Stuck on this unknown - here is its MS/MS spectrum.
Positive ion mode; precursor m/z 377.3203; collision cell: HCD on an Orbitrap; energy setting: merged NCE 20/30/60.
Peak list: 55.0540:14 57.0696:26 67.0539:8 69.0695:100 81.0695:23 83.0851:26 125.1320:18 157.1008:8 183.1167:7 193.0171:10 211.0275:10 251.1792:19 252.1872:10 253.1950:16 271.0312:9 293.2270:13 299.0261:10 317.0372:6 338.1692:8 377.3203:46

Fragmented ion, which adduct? [M+H-2H2O]+
What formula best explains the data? C28H44O2
Identity: 5,6-Epoxyergosterol
Annotation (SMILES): CC(C)C(C)C=CC(C)C1CCC2C3=CC4OC45CC(O)CCC5(C)C3CCC21C
